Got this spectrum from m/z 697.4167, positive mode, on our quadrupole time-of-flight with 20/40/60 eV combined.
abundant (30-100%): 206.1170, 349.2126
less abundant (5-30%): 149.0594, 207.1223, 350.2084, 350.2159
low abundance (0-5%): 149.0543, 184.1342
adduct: [2M+H]+
formula: C19H28N2O4
precursor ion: C38H57N4O8+
name: methyl 4-[({1-[(4-hydroxycyclohexyl)carbamoyl]-1-methylethyl}amino)methyl]benzoate
smiles: COC(=O)c1ccc(CNC(C)(C)C(=O)NC2CCC(O)CC2)cc1
